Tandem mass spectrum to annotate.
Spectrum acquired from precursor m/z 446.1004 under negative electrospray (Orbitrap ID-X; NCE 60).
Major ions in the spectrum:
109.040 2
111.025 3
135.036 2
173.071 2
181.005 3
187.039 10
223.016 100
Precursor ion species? [M-H]-
Neutral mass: 447.1085
Formula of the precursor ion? C22H21ClNO7-
Formula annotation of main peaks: 223.016 C11H8ClO3-, 187.039 C11H7O3-
The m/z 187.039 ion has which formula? C11H7O3-
Seeing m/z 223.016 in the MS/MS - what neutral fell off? C11H13NO4
Elemental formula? C22H22ClNO7
What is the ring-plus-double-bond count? 12
Substructures: amide; methoxy; benzene ring; aryl chloride
Identify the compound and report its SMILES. COc1cc(NC(=O)COc2cc3oc(=O)c(C)c(C)c3cc2Cl)cc(OC)c1OC
Common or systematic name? 2-[(6-chloro-3,4-dimethyl-2-oxo-2H-chromen-7-yl)oxy]-N-(3,4,5-trimethoxyphenyl)acetamide
